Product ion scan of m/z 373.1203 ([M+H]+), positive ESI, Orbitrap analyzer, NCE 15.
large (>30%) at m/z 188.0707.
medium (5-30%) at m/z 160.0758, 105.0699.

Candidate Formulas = C10H19F3N8S2 (+1.1 ppm), C15H13F5N6 (+2.3 ppm), C19H20N2O4S (-3.6 ppm); 63 CHNOPSFCl formulas within 5 ppm
Formula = C19H20N2O4S
Smiles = c1ccc(C)c(CS(=O)(=O)NC(=O)CN2CCc3ccccc3C2=O)c1
